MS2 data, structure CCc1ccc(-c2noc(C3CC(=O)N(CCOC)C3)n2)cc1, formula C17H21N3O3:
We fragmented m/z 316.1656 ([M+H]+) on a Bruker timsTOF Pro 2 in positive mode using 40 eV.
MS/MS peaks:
- Big peaks (> 30 %): 82.0657 / 110.0607
- Mid-size peaks (5–30 %): 138.0554 / 147.0927
- Small peaks (≤ 5 %): 88.0760 / 112.0761 / 159.0923 / 213.1040
Ion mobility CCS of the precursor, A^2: 181.5
